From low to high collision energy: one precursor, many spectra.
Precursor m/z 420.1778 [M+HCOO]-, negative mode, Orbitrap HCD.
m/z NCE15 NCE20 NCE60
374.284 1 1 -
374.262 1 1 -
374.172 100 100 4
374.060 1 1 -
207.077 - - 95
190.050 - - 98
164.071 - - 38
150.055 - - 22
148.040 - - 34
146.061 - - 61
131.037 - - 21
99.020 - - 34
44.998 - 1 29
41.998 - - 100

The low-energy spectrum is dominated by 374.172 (C19H24N3O5-), the high-energy spectrum by 41.998 (CNO-).
Question: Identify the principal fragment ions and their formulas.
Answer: 374.172 C19H24N3O5-; 207.077 C10H11N2O3-; 190.050 C10H8NO3-; 164.071 C9H10NO2-; 150.055 C8H8NO2-; 148.040 C8H6NO2-; 146.061 C9H8NO-; 131.037 C8H5NO-
Question: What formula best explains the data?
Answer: C19H25N3O5
Question: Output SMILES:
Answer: COc1cccc(C(=O)NCC(=O)NC2CCC(=O)NC2C2CCCO2)c1
Question: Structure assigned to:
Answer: 2-[(3-methoxyphenyl)formamido]-N-[6-oxo-2-(oxolan-2-yl)piperidin-3-yl]acetamide
